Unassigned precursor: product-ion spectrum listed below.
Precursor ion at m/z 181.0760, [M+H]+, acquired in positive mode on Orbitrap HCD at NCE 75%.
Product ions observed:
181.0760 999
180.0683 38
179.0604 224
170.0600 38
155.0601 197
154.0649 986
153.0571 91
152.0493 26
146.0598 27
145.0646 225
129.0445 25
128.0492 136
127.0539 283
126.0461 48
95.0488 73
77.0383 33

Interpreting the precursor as [M+H]+ gives M = 181.0760 - 1.0073, i.e. 180.0687 Da.
At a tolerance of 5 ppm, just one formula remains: C12H8N2, with -0.1 ppm error and an RDBE of 10.
Fragment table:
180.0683 C12H8N2+, loss of H
77.0383 C6H5+, loss of C6H4N2; phenyl
Q: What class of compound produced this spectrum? Organoheterocyclic compounds > Phenanthrolines
These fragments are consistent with 1,10-phenanthroline, C12H8N2 (c1cnc2c(c1)ccc1cccnc12).
